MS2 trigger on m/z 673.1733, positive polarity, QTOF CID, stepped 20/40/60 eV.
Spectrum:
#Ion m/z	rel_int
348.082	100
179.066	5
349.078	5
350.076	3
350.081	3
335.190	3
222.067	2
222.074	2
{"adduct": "[2M+Na]+", "formula": "C14H19N3O2S2", "smiles": "C1CCC(Sc2nc3cc(S(N)(=O)=O)ccc3n2CC)C1"}
